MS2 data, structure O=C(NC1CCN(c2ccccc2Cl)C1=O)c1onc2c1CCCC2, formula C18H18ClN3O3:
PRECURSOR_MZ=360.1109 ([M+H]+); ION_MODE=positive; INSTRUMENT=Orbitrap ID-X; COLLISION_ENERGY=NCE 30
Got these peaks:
194.037 100 C10H9ClNO+
140.026 60 C7H7ClN+
166.042 9 C9H9ClN+
342.100 7 C18H17ClN3O2+
360.110 6 C18H19ClN3O3+
140.071 2
